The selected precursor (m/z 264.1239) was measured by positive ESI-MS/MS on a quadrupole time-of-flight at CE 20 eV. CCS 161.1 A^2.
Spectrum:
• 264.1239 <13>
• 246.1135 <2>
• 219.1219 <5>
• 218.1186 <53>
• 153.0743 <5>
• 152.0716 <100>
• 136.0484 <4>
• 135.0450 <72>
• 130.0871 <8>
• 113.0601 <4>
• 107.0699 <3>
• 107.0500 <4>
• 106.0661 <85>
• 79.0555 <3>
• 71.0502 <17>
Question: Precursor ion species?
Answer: [M+H]+
Question: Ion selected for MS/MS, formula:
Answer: C14H18NO4+
Question: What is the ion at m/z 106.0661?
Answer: C7H8N+
Question: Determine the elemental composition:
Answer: C14H17NO4
Question: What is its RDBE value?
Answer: 7
Question: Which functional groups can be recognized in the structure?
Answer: carboxylic acid, amide, benzene ring
Question: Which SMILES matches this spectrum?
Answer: O=C(CC1CCCO1)NC(C(=O)O)c1ccccc1
